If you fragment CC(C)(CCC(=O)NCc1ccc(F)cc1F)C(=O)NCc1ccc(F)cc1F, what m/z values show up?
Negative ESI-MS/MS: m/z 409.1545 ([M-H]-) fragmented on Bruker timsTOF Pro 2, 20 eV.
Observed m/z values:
138.036 (5), 149.027 (6), 176.052 (4), 196.058 (2), 220.112 (4), 220.119 (3), 245.111 (44), 265.116 (55), 369.142 (26), 389.149 (79), 409.155 (100)
Collision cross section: 192.6
